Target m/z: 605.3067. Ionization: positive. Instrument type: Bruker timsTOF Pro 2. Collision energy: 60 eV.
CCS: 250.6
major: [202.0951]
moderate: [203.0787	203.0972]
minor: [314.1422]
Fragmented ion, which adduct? [2M+Na]+
State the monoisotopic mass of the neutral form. 291.1583
Ion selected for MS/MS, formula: C30H42N6NaO6+
Determine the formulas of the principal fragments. 202.0951 C9H13N3NaO+
State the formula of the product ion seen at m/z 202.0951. C9H13N3NaO+
State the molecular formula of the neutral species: C15H21N3O3
Q: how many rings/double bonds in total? 7
Substructures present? carboxylic acid; amide; pyrazole
Annotation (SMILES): CC(NC(=O)c1ccn(C2CCCC2)n1)(C(=O)O)C1CC1
